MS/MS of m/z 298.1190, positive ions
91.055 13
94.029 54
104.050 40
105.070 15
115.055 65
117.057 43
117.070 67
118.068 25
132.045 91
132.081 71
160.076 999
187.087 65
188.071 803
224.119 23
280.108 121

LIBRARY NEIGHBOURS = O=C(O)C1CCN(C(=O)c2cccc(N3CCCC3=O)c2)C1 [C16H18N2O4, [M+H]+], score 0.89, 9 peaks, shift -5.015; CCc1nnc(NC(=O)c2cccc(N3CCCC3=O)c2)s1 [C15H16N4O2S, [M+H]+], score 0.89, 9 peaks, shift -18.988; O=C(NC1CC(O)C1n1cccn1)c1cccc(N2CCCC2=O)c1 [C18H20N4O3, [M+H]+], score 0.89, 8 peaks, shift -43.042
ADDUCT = [M+H]+
FORMULA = C16H15N3O3
FRAGMENTS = 280.108 C16H14N3O2+, 188.071 C11H10NO2+, 160.076 C10H10NO+
SMILES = C1(=O)CCCN1c1cccc(C(=O)Nc2ncccc2O)c1
INSTRUMENT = Bruker timsTOF Pro 2
COLLISION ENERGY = 40 eV
CCS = 169.8
